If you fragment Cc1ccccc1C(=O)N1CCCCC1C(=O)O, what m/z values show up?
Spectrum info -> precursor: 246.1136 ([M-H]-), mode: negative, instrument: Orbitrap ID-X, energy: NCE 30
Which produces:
82.0659 [7] C5H8N-, 91.0549 [51] C7H7-, 110.0607 [54] C6H8NO-, 184.0760 [8] C12H10NO-, 186.0918 [49] C12H12NO-, 198.0922 [11] C13H12NO-, 200.1077 [100] C13H14NO-, 202.1233 [61] C13H16NO-, 232.0985 [11] C13H14NO3-, 246.1131 [60] C14H16NO3-
